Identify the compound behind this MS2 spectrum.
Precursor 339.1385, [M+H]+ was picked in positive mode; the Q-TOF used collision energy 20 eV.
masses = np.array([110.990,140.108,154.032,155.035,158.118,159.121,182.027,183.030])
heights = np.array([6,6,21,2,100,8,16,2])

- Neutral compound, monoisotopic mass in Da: 338.1300
- Write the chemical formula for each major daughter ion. 182.027 C8H8NO2S+, 158.118 C8H16NO2+, 154.032 C7H8NOS+, 140.108 C8H14NO+, 110.990 C5H3OS+
- Anyone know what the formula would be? C16H22N2O4S
- Rings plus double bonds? 7
- Detected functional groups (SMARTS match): carboxylic acid, amide, piperidine, thiophene
- Structure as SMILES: c1csc(C(=O)NC(C)C(=O)N2CCCCC2CCC(=O)O)c1
- What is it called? 3-(1-{2-[(thiophen-2-yl)formamido]propanoyl}piperidin-2-yl)propanoic acid
